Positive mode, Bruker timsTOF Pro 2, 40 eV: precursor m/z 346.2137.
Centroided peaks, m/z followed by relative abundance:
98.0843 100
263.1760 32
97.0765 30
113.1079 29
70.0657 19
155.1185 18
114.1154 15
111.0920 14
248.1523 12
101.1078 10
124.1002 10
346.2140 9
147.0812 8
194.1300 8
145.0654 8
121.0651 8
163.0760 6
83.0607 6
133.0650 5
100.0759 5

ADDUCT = [M+H]+
NEUTRAL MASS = 345.2052
FORMULA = C19H27N3O3
GROUPS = alcohol, tertiary amine, benzene ring, piperazine
SMILES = Cc1cc(CN2CCN(CC(O)COc3ccc(C)cc3)CC2)no1
